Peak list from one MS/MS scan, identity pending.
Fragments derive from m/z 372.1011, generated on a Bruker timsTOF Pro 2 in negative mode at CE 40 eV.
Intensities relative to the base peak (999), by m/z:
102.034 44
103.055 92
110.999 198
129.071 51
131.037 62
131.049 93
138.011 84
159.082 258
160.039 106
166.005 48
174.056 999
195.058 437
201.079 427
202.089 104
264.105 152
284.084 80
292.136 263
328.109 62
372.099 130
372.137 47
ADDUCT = [M-H]-
FORMULA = C20H20ClNO4
SMILES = C1(C(=O)NCc2ccc(C(=O)O)cc2)(c2ccccc2Cl)CCOCC1
